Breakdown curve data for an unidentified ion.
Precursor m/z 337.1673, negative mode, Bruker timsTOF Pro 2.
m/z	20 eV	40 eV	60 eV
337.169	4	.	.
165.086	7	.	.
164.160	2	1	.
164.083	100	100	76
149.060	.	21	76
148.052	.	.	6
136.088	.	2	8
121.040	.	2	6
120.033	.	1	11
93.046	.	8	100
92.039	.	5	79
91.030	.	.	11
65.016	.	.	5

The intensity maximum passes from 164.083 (C8H10N3O-) at low energy to 93.046 (C5H5N2-) at high energy.
Adduct: [M-H]-
Fragments: 164.083 C8H10N3O-; 120.033 C6H4N2O-; 93.046 C5H5N2-; 92.039 C5H4N2-; 91.030 C5H3N2-
Formula: C19H22N4O2
Smiles: CN(C)C(=O)c1cc(NC(=O)NC(c2ccccc2)C2CC2)ccn1
Name: 4-({[cyclopropyl(phenyl)methyl]carbamoyl}amino)-N,N-dimethylpyridine-2-carboxamide
